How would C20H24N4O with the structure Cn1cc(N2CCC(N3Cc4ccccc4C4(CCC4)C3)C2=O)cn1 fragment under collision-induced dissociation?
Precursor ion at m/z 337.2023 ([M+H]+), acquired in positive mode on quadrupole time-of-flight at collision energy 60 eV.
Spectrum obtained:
> 30 % at m/z 110.072 [C5H8N3+]	115.055 [C9H7+]	128.062 [C10H8+]	129.070 [C10H9+]	144.081 [C10H10N+].
5–30 % at m/z 91.055 [C7H7+]	95.061 [C5H7N2+]	108.056 [C5H6N3+]	117.070 [C9H9+]	127.054 [C10H7+]	136.051 [C6H6N3O+]	136.088 [C7H10N3+]	141.071 [C11H9+]	142.078 [C11H10+]	143.073 [C10H9N+]	164.082 [C8H10N3O+]	172.113 [C12H14N+]	184.113 [C13H14N+].
≤ 5 % at m/z 122.072 [C6H8N3+]	170.096 [C12H12N+].
Ion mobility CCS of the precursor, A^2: 184.0
